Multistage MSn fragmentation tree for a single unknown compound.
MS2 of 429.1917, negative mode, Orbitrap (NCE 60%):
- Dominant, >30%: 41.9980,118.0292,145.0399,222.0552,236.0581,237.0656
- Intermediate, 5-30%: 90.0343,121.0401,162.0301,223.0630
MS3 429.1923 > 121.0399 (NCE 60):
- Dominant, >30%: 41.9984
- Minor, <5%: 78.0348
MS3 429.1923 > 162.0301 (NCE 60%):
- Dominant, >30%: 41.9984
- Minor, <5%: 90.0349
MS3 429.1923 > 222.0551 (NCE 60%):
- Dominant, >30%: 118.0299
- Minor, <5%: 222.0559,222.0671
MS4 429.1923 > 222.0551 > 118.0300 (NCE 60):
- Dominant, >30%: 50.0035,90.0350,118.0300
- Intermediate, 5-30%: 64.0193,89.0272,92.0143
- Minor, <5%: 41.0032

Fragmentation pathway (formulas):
C25H25N4O3- -(C19H20N2O2)-> C6H5N2O-
C25H25N4O3- -(C18H21NO)-> C7H4N3O2-
C25H25N4O3- -(C11H17N3O)-> C14H8NO2- -(C7H4O)-> C7H4NO-
Adduct	[M-H]-
Formula	C25H26N4O3
Smiles	CCCCCOc1ccc(C2Nc3ccccc3C(=O)N2NC(=O)c2ccncc2)cc1
